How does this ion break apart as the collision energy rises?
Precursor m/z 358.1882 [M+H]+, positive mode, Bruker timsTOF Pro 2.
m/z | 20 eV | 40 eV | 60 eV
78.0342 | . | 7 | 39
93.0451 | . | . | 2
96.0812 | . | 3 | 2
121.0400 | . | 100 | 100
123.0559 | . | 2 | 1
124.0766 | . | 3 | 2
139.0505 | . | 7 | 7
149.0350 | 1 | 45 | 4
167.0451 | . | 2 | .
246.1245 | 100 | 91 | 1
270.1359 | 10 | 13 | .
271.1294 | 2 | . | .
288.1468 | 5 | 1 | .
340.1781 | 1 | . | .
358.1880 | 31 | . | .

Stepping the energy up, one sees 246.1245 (C13H16N3O2+) lose its lead to 121.0400 (C6H5N2O+).
Fragmentation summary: 270.1359 C14H16N5O+, 246.1245 C13H16N3O2+, 149.0350 C7H5N2O2+, 121.0400 C6H5N2O+, 78.0342 C5H4N+
Molecular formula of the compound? C18H23N5O3
Any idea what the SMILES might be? CC(C)c1nc(C2CCCCCN2C(=O)c2ccc(C(N)=O)cn2)no1
Which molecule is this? 6-{2-[5-(propan-2-yl)-1,2,4-oxadiazol-3-yl]azepane-1-carbonyl}pyridine-3-carboxamide
